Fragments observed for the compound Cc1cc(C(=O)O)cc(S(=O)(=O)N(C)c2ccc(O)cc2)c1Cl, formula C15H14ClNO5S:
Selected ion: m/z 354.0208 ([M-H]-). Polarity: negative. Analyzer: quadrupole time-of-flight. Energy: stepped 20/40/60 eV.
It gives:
strong (>30%): 232.9684 169.0058
medium (5-30%): 89.0397 133.0302
